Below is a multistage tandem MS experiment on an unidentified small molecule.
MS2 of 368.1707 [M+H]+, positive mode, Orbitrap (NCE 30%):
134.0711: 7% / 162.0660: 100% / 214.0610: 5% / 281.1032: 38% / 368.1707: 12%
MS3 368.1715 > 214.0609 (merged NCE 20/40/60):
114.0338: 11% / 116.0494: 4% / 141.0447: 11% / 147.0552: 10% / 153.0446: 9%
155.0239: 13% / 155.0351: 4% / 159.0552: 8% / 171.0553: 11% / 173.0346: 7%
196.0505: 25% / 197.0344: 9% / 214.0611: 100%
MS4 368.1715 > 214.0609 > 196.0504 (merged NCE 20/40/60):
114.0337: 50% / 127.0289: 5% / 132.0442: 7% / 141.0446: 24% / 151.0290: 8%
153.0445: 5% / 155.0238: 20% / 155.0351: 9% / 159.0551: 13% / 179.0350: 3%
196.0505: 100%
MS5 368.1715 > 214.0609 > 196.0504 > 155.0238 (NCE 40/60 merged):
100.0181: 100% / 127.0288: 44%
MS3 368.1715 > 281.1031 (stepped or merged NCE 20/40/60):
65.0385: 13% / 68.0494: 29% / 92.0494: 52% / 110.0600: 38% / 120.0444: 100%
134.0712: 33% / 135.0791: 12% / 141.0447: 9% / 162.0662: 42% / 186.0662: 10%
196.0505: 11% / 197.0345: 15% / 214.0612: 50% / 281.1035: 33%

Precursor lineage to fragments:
C19H22N5O3+ -(C4H9NO)-> C15H13N4O2+
1. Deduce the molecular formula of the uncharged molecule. C19H21N5O3
2. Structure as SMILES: Nc1nc(C2CC2)ncc1C(=O)Nc1cccc(C(=O)N2CCOCC2)c1
3. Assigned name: 4-amino-2-cyclopropyl-N-[3-(morpholine-4-carbonyl)phenyl]pyrimidine-5-carboxamide
